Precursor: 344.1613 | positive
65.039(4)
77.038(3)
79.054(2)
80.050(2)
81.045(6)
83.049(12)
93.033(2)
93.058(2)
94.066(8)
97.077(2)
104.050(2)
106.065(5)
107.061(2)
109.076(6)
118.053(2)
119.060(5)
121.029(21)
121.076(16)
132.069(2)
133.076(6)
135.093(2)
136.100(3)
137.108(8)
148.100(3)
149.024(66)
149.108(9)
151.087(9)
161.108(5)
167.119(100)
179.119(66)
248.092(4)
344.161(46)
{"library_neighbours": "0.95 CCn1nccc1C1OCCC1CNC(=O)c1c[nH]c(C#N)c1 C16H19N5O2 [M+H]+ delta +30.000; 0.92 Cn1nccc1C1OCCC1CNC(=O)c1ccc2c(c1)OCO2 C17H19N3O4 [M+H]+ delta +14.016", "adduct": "[M+H]+", "neutral_mass": "343.1532", "candidate_formulas": "C18H21N3O4 (+2.4 ppm), C16H26FN3S2 (-3.5 ppm), C12H23F2N3O6 (-4.3 ppm), C14H25F3NO3P (+4.7 ppm), C14H23FN5O2P (-9.7 ppm); 50 CHNOPSFCl formulas within 10 ppm", "formula": "C18H21N3O4", "smiles": "CCn1nccc1C1OCCC1CNC(=O)c1cccc(C(=O)O)c1", "instrument": "Bruker timsTOF Pro 2", "collision_energy": "20/40/60 eV combined", "ccs": "171.8"}
